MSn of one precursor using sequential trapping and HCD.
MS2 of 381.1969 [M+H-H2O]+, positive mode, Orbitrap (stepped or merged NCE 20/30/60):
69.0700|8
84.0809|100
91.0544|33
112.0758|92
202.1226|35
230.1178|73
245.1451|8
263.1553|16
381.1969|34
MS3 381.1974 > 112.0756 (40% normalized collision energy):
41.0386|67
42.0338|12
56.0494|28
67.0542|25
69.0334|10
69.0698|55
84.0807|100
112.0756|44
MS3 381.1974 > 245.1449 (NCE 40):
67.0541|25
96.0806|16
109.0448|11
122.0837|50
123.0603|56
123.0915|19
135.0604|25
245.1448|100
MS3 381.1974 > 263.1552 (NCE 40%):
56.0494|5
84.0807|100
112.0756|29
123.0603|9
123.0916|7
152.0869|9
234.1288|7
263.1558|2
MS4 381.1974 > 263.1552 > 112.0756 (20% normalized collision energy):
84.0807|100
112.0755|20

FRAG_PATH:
C23H26FN2O2+ -(C17H16FNO)-> C6H10NO+
C23H26FN2O2+ -(C8H8O2)-> C15H18FN2+
C23H26FN2O2+ -(C8H6O)-> C15H20FN2O+ -(C9H10FN)-> C6H10NO+
1. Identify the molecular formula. C23H27FN2O3
2. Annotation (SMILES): CC(O)(CNC(=O)C1CCCN(C(=O)Cc2ccccc2)C1)c1ccc(F)cc1
